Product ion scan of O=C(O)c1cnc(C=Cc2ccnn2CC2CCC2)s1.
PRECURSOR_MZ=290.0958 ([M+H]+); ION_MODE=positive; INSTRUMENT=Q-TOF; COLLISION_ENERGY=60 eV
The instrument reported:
92.0500:0.42[C6H6N+] 93.0456:0.41[C5H5N2+] 98.0066:0.52 104.0500:0.49[C7H6N+] 109.0116:0.45
117.0579:0.63[C8H7N+] 124.0224:0.50 149.0300:1.00
Collision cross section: 172.9
